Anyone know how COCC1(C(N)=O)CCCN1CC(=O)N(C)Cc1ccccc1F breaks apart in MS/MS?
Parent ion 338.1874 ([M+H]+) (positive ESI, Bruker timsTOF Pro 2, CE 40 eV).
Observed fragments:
(114.092, 1000) / (126.092, 955) / (109.046, 170) / (293.166, 140)
(96.082, 104) / (94.066, 85) / (139.087, 71) / (98.061, 63)
(82.066, 53) / (171.113, 53) / (202.103, 51) / (113.085, 38)
(261.140, 25)
Collision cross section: 176.9
